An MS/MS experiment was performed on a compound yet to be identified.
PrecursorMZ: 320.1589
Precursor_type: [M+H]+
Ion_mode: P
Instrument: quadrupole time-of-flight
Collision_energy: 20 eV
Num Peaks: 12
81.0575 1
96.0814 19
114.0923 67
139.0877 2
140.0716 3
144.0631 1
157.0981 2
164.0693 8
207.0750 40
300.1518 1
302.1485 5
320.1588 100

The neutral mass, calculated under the [M+H]+ assumption, is 320.1589 - 1.0073 = 319.1516 Da.
10 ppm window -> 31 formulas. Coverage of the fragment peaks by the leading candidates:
C15H24F2NO2P +1.1 ppm, 99%
C10H22N7O3P -1.7 ppm, 99%
C14H20F3N3O2 +2.7 ppm, 100%
C12H17N9O2 +3.5 ppm, 99%
Spectrum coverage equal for C14H20F3N3O2 and C12H17N9O2. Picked C14H20F3N3O2, +2.7 ppm, RDBE 5.
Taking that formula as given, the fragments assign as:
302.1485 C14H19F3N3O+, loss of water (H2O)
207.0750 C8H10F3N2O+, loss of C6H11NO
164.0693 C7H9F3N+, loss of C7H12N2O2
114.0923 C6H12NO+, loss of C8H9F3N2O
96.0814 C6H10N+, loss of C8H11F3N2O2
Fragment-to-structure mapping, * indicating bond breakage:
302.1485 *C1(C2CC2)CN(C(=O)NCC23CNCC2(C(F)(F)F)C3)C1
207.0750 *C(=O)NCC12CNCC1(C(F)(F)F)C2
164.0693 *CC12CNCC1(C(F)(F)F)C2
114.0923 *N1CC(O)(C2CC2)C1
Assigned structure O=C(NCC12CNCC1(C(F)(F)F)C2)N1CC(O)(C2CC2)C1; molecular formula C14H20F3N3O2.
